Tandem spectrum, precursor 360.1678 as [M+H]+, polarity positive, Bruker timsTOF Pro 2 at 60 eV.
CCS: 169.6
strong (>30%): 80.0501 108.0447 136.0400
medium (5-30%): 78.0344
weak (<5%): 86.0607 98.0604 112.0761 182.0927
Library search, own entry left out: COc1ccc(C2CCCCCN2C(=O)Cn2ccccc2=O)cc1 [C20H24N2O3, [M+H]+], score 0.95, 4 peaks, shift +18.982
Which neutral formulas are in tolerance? C12H24F3N5O2S (+0.7 ppm), C17H21N5O4 (+3.3 ppm), C14H27F2NO5S (+7.6 ppm); 61 CHNOPSFCl formulas within 10 ppm
Based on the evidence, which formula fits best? C17H21N5O4
Major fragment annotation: 136.0400 C7H6NO2+, 108.0447 C6H6NO+, 98.0604 C5H8NO+, 80.0501 C5H6N+, 78.0344 C5H4N+
Structure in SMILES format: Cc1noc(C2CN(C3CN(C(=O)Cn4ccccc4=O)C3)CCO2)n1
